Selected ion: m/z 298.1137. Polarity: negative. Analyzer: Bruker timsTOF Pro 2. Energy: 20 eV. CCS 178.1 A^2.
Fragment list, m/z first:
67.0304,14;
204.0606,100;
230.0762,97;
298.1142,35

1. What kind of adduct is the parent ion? [M-H]-
2. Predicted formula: C15H17N5S
3. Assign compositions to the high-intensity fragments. 230.0762 C12H12N3S-; 204.0606 C10H10N3S-; 67.0304 C3H3N2-
4. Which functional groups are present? thioether; benzene ring; imidazole
5. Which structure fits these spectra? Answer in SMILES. CCc1ccc(-c2nnc(SCCn3ccnc3)[nH]2)cc1
